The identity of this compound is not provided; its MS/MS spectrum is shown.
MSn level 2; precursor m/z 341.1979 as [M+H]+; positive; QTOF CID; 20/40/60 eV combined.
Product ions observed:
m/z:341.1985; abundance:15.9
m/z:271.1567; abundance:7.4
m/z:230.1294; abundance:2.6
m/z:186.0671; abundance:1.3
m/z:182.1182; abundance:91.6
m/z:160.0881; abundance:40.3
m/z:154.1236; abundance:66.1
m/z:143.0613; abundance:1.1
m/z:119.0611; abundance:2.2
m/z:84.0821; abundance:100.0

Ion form [M+H]+; neutral M computed as 341.1979 - 1.0073 = 340.1906.
10 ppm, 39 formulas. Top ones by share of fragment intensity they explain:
C16H25FN4O3 -1.3 ppm, 100%
C19H24N4O2 +2.1 ppm, 100%
C17H29N2O3P -2.8 ppm, 100%
C9H22F2N10O2 +3.2 ppm, 100%
C18H29ClN2O2 -3.3 ppm, 100%
Candidate C19H24N4O2 preferred (+2.1 ppm, RDBE 10); candidates such as C16H25FN4O3 achieve the same coverage only with more heteroatom kinds.
Annotated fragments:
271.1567 C15H19N4O+, loss of C4H6O
182.1182 C10H16NO2+, loss of C9H9N3
160.0881 C9H10N3+, loss of C10H15NO2
154.1236 C9H16NO+, loss of C10H9N3O
84.0821 C5H10N+, loss of C14H15N3O2; tetrahydropyridinium (piperidine type)
Identity: 1-butanoyl-N-[4-(1H-imidazol-2-yl)phenyl]piperidine-2-carboxamide, C19H24N4O2, structure CCCC(=O)N1CCCCC1C(=O)Nc1ccc(-c2ncc[nH]2)cc1.
